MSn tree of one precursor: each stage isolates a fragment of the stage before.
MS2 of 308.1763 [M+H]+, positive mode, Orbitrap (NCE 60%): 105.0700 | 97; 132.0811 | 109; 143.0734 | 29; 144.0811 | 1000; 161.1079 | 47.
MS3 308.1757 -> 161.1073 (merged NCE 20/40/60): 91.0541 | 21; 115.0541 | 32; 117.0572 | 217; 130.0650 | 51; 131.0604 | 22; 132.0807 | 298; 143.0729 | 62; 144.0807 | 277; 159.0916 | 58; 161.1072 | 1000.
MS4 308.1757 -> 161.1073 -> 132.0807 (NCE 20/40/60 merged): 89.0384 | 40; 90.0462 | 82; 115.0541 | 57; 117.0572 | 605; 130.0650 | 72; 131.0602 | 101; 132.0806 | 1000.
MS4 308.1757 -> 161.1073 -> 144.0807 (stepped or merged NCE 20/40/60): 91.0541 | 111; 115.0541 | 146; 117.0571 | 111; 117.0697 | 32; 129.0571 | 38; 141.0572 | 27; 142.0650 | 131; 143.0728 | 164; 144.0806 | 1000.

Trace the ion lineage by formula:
C19H22N3O+ -(C9H9NO)-> C10H13N2+ -(CH3N)-> C9H10N+
C19H22N3O+ -(C9H9NO)-> C10H13N2+ -(H3N)-> C10H10N+
Chemical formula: C19H21N3O. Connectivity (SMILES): C(=O)(NC(C)c1ccccc1)N1CCC2Cc3ncccc3C21.
